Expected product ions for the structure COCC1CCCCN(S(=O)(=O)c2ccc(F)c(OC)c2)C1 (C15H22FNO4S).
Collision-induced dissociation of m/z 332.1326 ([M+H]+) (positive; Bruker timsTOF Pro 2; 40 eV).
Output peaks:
- intense: 125.0403 110.0968
- moderate: 83.0736 189.0019 153.0465 95.0299 77.0393 128.1075 96.0815 110.0168
